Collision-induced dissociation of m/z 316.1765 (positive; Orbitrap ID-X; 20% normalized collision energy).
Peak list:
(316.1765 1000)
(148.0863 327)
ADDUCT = [M+H]+
CANDIDATE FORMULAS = C16H29NOS2 (+0.5 ppm), C16H21N5O2 (-1.0 ppm), C13H25ClF3N3 (+1.0 ppm), C11H22ClN9 (+1.8 ppm), C10H27Cl2N7 (-4.0 ppm); 12 CHNOPSFCl formulas within 5 ppm
FORMULA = C16H21N5O2
FRAGMENTS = 148.0863 C8H10N3+
SMILES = Cc1ccc(N2CC(N(C)C(=O)Cc3c(C)noc3C)C2)nn1
